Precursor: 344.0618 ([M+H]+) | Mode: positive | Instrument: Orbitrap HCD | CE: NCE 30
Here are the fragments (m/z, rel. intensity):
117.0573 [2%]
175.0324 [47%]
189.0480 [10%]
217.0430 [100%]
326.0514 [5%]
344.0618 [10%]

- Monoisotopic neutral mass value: 343.0546
- Neutral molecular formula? C17H14ClN3OS
- Best-matching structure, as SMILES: O=C(CSc1ncc(-c2ccccc2)[nH]1)Nc1cccc(Cl)c1
